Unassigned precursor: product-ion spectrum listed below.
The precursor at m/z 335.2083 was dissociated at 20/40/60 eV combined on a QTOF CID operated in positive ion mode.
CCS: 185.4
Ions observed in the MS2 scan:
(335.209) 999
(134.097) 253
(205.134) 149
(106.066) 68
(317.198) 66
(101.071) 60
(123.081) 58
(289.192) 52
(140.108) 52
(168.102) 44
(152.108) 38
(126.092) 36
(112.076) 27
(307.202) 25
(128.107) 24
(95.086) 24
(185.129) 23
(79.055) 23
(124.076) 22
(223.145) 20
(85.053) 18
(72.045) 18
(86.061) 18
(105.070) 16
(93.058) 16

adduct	[M+H]+
formula	C17H26N4O3
smiles	O=C(Cn1cc(C2CCCCC2O)nn1)N1CCOCC1C1CC1
